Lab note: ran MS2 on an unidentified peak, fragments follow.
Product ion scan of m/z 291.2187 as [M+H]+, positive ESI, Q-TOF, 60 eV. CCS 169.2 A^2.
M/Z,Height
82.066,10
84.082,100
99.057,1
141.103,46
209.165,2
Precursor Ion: C16H27N4O+
Fragments: 141.103 C7H13N2O+; 84.082 C5H10N+; 82.066 C5H8N+
Formula: C16H26N4O
Groups: urea, pyrrolidine, imidazole
Smiles: Cc1nccn1CC1CCCN1C(=O)N(C)C1CCCC1
Name: N-cyclopentyl-N-methyl-2-[(2-methyl-1H-imidazol-1-yl)methyl]pyrrolidine-1-carboxamide
